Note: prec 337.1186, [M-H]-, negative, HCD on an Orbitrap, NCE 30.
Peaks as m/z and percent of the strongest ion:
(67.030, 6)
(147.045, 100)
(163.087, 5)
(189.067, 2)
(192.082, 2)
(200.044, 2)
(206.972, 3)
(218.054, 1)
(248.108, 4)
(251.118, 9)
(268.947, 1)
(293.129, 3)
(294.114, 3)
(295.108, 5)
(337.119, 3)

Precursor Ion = C19H17N2O4-
Fragments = 295.108 C17H15N2O3-; 293.129 C18H17N2O2-; 251.118 C16H15N2O-; 163.087 C9H11N2O-; 147.045 C9H7O2-
Formula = C19H18N2O4
Rdbe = 12
Smiles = CCC(=O)Nc1ccc(NC(=O)CC2OC(=O)c3ccccc32)cc1
